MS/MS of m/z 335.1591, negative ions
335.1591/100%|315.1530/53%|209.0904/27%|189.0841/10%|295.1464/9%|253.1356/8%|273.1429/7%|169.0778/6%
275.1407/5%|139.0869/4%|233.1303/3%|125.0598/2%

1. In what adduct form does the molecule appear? [M-H]-
2. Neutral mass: 336.1661
3. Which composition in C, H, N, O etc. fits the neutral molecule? C15H23F3N2O3
4. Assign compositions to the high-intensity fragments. 315.1530 C15H21F2N2O3-, 295.1464 C15H20FN2O3-, 275.1407 C15H19N2O3-, 253.1356 C13H18FN2O2-, 209.0904 C8H12F3N2O-, 189.0841 C8H11F2N2O-, 169.0778 C8H10FN2O-, 139.0869 C7H11N2O-
5. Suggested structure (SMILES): CC(=O)NC1CCC(C(F)(F)F)N(C(=O)CC2CCOCC2)C1
6. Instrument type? Bruker timsTOF Pro 2
7. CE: 20 eV
8. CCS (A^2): 171.7
